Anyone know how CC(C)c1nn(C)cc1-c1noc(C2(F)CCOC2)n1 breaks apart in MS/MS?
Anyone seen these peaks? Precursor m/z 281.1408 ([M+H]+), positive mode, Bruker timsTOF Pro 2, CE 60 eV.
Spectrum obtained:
[81.0453,20]
[96.0562,15]
[106.0405,13]
[108.0562,100]
[123.0671,19]
[124.0508,45]
[134.0717,28]
[149.0466,14]
